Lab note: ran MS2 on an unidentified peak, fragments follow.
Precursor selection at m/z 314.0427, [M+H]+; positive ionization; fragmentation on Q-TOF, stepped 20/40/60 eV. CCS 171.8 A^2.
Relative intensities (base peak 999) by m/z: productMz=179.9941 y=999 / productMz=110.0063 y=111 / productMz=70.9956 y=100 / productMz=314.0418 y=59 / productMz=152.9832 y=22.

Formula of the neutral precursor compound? C15H11N3OS2
Chemical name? 4-methyl-2-oxo-1-{[2-(thiophen-3-yl)-1,3-thiazol-4-yl]methyl}-1,2-dihydropyridine-3-carbonitrile
Any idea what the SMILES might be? Cc1ccn(Cc2csc(-c3ccsc3)n2)c(=O)c1C#N
